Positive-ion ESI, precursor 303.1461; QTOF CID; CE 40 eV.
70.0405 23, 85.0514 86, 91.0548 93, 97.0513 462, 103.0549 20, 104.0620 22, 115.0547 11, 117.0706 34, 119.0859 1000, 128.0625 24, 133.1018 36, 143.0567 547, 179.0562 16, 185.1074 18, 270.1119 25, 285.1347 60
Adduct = [M+H]+
Formula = C15H18N4O3
Fragments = 143.0567 C4H7N4O2+, 119.0859 C9H11+, 97.0513 C3H5N4+
Groups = carboxylic acid, amide, benzene ring
Smiles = Cc1ccc(CCC(=O)Nc2ncn(CC(=O)O)n2)c(C)c1
